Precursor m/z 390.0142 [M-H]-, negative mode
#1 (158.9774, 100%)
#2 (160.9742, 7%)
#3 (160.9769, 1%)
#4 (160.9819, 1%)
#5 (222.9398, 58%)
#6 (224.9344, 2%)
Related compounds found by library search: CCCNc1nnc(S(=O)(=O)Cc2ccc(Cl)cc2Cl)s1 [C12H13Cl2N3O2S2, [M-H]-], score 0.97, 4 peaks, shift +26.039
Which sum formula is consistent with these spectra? C16H16Cl2FNO3S
Major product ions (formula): 222.9398 C7H5Cl2O2S-; 158.9774 C7H5Cl2-
Annotated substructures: methoxy, sulfonamide, benzene ring, aryl fluoride, aryl chloride
Top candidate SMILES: COc1ccc(CN(C)S(=O)(=O)Cc2cc(Cl)cc(Cl)c2)cc1F
Instrument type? Bruker timsTOF Pro 2
CE: 20 eV
CCS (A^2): 185.1
